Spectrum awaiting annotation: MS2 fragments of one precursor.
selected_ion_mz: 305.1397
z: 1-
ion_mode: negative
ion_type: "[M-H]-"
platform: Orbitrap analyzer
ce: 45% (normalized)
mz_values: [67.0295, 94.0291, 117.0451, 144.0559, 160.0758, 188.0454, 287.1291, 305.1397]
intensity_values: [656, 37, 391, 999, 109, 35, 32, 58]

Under [M-H]-, neutral M equals 305.1397 + 1.0073 = 306.1470 Da.
Within 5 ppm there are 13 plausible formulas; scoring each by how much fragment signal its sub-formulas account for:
C13H18F4N4 +0.7 ppm, 46%
C10H22N6O3S -1.4 ppm, 32%
C11H15FN10 +1.5 ppm, 91%
C8H16F2N10O -2.2 ppm, 54%
C18H18N4O -3.5 ppm, 98%
Checked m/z 287.1291 again - fits C18H15N4- under C18H18N4O, nothing fits under C11H15FN10.
Chosen: C18H18N4O. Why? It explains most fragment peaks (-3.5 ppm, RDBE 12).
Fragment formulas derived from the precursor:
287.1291 C18H15N4-, loss of water (H2O)
160.0758 C10H10NO-, loss of C8H7N3
144.0559 C8H6N3-, loss of C10H11NO
67.0295 C3H3N2-, loss of C15H14N2O
Thus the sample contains N-mesityl-6-(1H-pyrazol-1-yl)nicotinamide (C18H18N4O), drawn as Cc1cc(C)c(NC(=O)c2ccc(-n3cccn3)nc2)c(C)c1.
